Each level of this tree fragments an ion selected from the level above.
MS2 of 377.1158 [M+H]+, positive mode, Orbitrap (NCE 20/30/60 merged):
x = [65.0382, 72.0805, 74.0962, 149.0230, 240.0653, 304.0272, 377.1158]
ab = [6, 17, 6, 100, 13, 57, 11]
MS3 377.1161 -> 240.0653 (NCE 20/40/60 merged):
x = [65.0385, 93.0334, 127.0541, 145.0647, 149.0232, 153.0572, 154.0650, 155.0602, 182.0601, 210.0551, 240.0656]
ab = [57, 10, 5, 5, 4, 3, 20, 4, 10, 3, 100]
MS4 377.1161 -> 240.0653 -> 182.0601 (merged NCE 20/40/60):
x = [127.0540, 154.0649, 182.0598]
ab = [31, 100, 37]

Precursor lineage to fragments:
C18H21N2O5S+ -(C4H11NO2S)-> C14H10NO3+ -(C2H2O2)-> C12H8NO+
Question: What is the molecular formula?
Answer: C18H20N2O5S
Question: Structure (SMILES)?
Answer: CCN(CC)S(=O)(=O)c1ccc(NC(=O)c2ccc3c(c2)OCO3)cc1
